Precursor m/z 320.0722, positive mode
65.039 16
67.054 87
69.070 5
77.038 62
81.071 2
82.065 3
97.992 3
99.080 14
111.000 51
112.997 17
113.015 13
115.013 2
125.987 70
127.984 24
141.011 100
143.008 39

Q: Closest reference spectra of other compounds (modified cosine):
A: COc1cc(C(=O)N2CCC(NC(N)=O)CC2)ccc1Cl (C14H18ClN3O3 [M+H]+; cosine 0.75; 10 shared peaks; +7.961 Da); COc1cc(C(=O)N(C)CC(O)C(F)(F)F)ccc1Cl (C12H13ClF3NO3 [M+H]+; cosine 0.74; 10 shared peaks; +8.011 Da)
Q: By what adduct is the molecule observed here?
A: [M+H]+
Q: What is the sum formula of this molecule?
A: C13H18ClNO4S
Q: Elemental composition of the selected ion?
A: C13H19ClNO4S+
Q: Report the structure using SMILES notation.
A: COCC1CCC1NS(=O)(=O)c1cc(OC)ccc1Cl
Q: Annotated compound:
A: 2-chloro-5-methoxy-N-[(1R,2S)-2-(methoxymethyl)cyclobutyl]benzene-1-sulfonamide
Q: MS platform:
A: Bruker timsTOF Pro 2
Q: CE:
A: 40 eV
Q: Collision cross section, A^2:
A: 164.8
